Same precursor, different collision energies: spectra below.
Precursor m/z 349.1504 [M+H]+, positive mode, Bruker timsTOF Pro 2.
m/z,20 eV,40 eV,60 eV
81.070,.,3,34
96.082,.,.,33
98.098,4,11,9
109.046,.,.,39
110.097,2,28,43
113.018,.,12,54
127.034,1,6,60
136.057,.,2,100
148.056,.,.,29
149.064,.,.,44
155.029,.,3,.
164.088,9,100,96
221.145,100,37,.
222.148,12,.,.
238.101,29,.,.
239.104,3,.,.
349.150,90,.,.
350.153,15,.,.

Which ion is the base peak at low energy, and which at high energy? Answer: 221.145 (C13H18FN2+) and 136.057 (C8H7FN+), respectively.
Formula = C17H21FN4OS
Smiles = CC(C(=O)Nc1nccs1)N1CCC(Nc2ccc(F)cc2)CC1
Name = 2-{4-[(4-fluorophenyl)amino]piperidin-1-yl}-N-(1,3-thiazol-2-yl)propanamide
